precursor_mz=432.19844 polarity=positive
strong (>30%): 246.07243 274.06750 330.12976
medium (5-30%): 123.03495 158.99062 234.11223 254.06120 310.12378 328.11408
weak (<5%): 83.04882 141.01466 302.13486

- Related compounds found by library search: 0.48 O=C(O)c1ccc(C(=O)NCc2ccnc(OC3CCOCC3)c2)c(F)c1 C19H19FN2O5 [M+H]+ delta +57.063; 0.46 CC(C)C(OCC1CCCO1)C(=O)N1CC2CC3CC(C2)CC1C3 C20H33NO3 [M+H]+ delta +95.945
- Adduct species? [M+H]+
- Identify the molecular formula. C24H27F2NO4
- Structural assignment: CC1=C(C(=O)OCC2CCCO2)C(c2ccc(F)c(F)c2)C2=C(CC(C)(C)CC2=O)N1
- Which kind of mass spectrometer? Orbitrap ID-X
- Collision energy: NCE 60
